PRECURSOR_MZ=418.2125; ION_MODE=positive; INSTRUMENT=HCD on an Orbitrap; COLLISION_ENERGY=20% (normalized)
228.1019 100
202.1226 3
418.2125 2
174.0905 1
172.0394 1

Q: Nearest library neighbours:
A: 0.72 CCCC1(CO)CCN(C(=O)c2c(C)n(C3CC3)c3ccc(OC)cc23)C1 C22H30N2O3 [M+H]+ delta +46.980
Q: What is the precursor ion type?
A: [M+H]+
Q: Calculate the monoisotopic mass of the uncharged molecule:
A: 417.2052
Q: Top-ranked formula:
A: C25H27N3O3
Q: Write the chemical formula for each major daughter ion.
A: 228.1019 C14H14NO2+
Q: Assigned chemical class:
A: Isoquinolones and derivatives
Q: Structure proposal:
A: COc1ccc2[nH]cc(CCNC(=O)c3cn(CC(C)C)c(=O)c4ccccc34)c2c1
